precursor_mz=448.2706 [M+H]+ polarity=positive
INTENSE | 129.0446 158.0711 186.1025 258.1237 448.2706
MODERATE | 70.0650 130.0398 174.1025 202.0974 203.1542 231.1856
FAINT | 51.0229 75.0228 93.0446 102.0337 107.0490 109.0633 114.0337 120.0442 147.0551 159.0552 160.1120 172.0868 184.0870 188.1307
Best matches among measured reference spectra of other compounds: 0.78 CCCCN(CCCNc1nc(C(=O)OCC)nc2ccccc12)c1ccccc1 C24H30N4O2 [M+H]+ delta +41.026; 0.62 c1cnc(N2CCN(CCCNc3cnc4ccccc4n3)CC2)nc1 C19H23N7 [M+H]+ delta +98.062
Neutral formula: C26H33N5O2
Q: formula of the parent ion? C26H34N5O2+
Note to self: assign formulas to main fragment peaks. 258.1237 C14H16N3O2+; 231.1856 C15H23N2+; 202.0974 C11H12N3O+; 186.1025 C11H12N3+; 174.1025 C10H12N3+; 158.0711 C9H8N3+; 129.0446 C8H5N2+; 70.0650 C4H8N+
Output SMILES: CCOC(=O)c1nc(NCCCN2CCN(c3cc(C)ccc3C)CC2)c2ccccc2n1
Instrument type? Orbitrap ID-X, MSn scans merged into one pseudo-MS2
Which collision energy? stepped or merged NCE 20/40/45/60
